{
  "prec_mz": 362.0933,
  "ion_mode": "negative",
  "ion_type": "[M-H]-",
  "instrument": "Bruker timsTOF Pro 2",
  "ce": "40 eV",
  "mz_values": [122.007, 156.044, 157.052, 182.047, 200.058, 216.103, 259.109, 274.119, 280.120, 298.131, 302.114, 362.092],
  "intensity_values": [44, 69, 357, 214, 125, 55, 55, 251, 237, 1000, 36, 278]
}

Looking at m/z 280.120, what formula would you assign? C15H14N5O-
In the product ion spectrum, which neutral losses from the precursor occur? O2S (sulfur dioxide) to 298.131
Molecular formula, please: C15H17N5O4S
Please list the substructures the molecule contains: amide, alcohol, aniline nitrogen, sulfonamide, benzene ring
Which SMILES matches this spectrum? O=C(NC1CCCCC1O)c1ccc2c(c1)S(=O)(=O)Nc1ncnn1-2
